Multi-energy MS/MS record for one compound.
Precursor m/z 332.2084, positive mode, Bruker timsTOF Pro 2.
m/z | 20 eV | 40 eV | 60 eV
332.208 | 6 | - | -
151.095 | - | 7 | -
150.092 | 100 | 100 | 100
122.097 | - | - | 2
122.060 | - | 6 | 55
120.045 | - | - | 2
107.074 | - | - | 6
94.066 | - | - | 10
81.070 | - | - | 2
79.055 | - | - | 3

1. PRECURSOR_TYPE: [M+H]+
2. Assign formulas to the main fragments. 150.092 C9H12NO+, 122.060 C7H8NO+, 94.066 C6H8N+
3. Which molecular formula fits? C17H25N5O2
4. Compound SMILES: N(C)(CC1OCCC1c1ncn[nH]1)C(=O)c1cc(C)n(CC)c1C
